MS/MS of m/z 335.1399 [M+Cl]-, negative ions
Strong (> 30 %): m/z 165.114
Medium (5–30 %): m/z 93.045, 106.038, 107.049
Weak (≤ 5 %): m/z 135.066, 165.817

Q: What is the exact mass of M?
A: 300.1699
Q: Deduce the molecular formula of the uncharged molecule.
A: C15H20N6O
Q: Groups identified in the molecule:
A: tertiary amine, urea, pyridine, piperazine, imidazole
Q: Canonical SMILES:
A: Cc1cncc(NC(=O)N2CCN(C)C(c3ncc[nH]3)C2)c1
Q: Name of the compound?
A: 3-(1H-imidazol-2-yl)-4-methyl-N-(5-methylpyridin-3-yl)piperazine-1-carboxamide
Q: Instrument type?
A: Bruker timsTOF Pro 2
Q: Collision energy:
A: 60 eV
Q: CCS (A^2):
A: 193.1
